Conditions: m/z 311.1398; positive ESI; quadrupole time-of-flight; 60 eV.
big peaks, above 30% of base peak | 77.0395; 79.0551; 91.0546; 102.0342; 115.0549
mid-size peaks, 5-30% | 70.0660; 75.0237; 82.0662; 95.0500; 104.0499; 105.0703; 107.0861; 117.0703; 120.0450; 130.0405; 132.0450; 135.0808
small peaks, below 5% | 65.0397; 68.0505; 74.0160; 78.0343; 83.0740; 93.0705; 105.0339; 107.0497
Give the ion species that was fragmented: [M+H]+. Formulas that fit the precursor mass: C15H19FN2O4 (-1.2 ppm), C18H18N2O3 (+2.5 ppm), C15H25ClF2S (-2.7 ppm), C14H22F3O2P (+5.1 ppm), C13H19ClN6O (+5.3 ppm); 39 CHNOPSFCl formulas within 10 ppm. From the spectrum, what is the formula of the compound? C18H18N2O3. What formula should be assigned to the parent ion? C18H19N2O3+. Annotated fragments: 115.0549 C9H7+, 102.0342 C7H4N+, 91.0546 C7H7+. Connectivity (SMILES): Cc1ccc(C2CCCN2C(=O)COc2ccccc2C#N)o1.
